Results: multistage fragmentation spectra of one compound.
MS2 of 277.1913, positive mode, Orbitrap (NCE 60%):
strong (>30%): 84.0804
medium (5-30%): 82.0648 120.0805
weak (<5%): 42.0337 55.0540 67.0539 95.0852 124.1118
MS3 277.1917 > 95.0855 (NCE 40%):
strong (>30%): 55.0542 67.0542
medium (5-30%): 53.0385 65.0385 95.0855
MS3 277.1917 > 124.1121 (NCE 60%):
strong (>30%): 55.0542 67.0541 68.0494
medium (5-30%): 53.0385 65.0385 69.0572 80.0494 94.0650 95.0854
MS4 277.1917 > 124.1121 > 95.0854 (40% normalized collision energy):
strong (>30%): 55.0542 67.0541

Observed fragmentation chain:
C16H25N2O2+ -(C9H14N2O2)-> C7H11+
C16H25N2O2+ -(C8H11NO2)-> C8H14N+ -(CH3N)-> C7H11+
- Which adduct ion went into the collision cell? [M+H]+
- Formula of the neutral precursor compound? C16H24N2O2
- Structure, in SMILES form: Cc1ccccc1NC(=O)CN1CCCC1CC(C)O
